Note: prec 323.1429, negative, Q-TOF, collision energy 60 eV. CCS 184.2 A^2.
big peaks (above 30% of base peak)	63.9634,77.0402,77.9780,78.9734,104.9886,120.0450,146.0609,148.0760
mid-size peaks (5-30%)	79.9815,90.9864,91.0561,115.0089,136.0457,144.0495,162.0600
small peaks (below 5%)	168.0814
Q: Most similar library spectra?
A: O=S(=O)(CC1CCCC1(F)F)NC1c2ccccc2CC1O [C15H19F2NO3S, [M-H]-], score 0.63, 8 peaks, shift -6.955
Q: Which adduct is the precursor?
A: [M-H]-
Q: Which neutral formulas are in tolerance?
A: C16H24N2O3S (-1.8 ppm), C13H25FN2O4S (-5.3 ppm), C15H29ClO3S (-7.5 ppm), C12H23F2N4O2P (-7.7 ppm), C8H20F4N6O3 (-9.6 ppm); 41 CHNOPSFCl formulas within 10 ppm
Q: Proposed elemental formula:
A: C16H24N2O3S
Q: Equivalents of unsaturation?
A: 6
Q: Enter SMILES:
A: CCCCS(=O)(=O)NC1CCN(C(=O)c2ccccc2)CC1
